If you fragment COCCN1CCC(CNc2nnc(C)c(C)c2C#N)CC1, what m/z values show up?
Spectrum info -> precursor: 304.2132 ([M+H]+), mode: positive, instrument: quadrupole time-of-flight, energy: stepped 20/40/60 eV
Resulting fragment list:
98.0967 137
124.1123 70
156.1389 999
161.0828 160
229.1449 116
304.2139 815
CCS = 173.8
